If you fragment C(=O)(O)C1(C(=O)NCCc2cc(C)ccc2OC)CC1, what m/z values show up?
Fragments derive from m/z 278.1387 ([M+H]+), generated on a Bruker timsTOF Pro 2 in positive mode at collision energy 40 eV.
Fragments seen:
91.054 434 C7H7+
93.070 65 C7H9+
95.013 105 C5H3O2+
97.029 73 C5H5O2+
103.054 76 C8H7+
113.024 96 C5H5O3+
115.054 72 C9H7+
117.070 324 C9H9+
119.086 677 C9H11+
134.073 381 C9H10O+
149.096 999 C10H13O+
192.102 67 C11H14NO2+
CCS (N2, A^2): 163.0
